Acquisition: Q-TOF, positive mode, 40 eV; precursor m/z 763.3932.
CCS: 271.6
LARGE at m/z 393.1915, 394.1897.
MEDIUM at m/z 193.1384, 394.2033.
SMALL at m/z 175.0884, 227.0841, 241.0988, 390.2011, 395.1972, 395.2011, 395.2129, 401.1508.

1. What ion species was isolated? [2M+Na]+
2. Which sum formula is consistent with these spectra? C20H26N4O3
3. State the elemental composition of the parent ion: C40H52N8NaO6+
4. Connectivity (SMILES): c1c(C)cc(C)c(NC(=O)CNC(=O)NCc2cccnc2OCC)c1C
